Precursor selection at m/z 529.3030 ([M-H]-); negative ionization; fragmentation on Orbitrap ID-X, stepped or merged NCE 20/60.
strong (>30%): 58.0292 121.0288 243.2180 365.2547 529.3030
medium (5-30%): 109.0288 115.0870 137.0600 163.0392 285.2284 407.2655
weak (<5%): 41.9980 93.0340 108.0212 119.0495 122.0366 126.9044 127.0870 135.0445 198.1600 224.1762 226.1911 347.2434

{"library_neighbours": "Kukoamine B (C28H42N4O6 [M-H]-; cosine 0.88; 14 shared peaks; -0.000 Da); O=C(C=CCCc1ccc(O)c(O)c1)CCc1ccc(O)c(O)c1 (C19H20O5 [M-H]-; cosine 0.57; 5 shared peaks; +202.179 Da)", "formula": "C28H42N4O6", "fragments": "365.2547 C19H33N4O3-, 243.2180 C12H27N4O-, 121.0288 C7H5O2-", "class": "Phenols", "smiles": "O=C(CCc1ccc(O)c(O)c1)NCCCNCCCCNCCCNC(=O)CCc1ccc(O)c(O)c1", "name": "Kukoamine A"}
